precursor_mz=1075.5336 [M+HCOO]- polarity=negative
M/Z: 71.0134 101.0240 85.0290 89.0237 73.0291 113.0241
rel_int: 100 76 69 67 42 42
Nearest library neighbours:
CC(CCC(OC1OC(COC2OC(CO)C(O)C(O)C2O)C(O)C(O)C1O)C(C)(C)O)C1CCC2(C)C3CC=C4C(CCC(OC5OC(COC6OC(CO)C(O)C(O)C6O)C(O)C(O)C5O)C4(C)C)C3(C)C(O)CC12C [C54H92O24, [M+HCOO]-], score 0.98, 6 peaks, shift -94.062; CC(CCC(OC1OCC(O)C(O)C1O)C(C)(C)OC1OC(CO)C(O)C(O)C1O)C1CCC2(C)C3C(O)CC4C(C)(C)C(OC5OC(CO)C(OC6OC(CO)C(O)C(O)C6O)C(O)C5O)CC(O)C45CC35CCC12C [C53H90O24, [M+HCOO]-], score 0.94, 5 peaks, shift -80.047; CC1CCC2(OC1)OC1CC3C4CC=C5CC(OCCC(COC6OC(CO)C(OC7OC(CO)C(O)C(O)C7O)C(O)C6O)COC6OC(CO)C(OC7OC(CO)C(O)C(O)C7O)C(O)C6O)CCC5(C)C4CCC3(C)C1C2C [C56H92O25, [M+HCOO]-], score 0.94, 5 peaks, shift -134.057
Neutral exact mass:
1030.5349
Chemical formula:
C51H82O21
Looking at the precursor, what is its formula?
C52H83O23-
Which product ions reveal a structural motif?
113.0241 = hexuronic-acid or hexose ring fragment
Chemical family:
Steroidal glycosides
Identify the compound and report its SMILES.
C1(O)C(OC2C(OC3CCC4(C)C(=CCC5C4CCC4(C)C5CC5OC(CCC(C)COC6OC(CO)C(O)C(O)C6O)=C(C)C54)C3)OC(CO)C(OC3OC(C)C(O)C(O)C3O)C2O)OC(C)C(O)C1O
What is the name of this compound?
Pseudoprotodioscin
It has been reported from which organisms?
Smilax china, Dioscorea panthaica, Smilax stans and 8 more
Instrument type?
Orbitrap ID-X
CE:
60% (normalized)
